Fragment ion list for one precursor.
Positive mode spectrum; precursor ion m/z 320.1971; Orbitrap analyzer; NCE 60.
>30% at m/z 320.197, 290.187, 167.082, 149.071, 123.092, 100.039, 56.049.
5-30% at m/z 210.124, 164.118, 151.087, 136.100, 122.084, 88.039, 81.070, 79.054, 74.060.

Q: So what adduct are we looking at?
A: [M+H]+
Q: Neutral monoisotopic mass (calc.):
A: 319.1896
Q: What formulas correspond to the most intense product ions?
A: 290.187 C16H24N3O2+, 210.124 C10H16N3O2+, 149.071 C8H9N2O+, 123.092 C7H11N2+, 122.084 C7H10N2+, 100.039 C4H6NO2+, 81.070 C6H9+, 56.049 C3H6N+
Q: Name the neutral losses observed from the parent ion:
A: CH2O (formaldehyde) to 290.187
Q: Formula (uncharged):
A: C17H25N3O3
Q: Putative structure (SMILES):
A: O=C(c1cnc2n1CCCC2)N1CCOC2(CCOCC2)CC1
